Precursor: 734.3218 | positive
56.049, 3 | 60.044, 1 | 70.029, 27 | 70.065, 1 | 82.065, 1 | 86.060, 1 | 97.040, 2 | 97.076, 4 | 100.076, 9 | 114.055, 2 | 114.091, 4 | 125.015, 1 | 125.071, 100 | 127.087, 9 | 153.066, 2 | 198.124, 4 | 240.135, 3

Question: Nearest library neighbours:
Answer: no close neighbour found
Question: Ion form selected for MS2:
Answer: [M+H]+
Question: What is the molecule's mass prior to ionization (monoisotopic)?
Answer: 733.3162
Question: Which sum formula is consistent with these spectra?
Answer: C40H49Cl2N5O4
Question: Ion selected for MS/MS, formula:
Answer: C40H50Cl2N5O4+
Question: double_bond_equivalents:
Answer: 18
Question: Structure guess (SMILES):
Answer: CCOc1cc(C(C)(C)C)ccc1C1=NC(C)(c2ccc(Cl)cc2)C(C)(c2ccc(Cl)cc2)N1C(=O)N1CCN(CC(=O)N2CCOCC2)CC1
Question: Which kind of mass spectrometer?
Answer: Orbitrap ID-X
Question: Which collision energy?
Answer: NCE 60
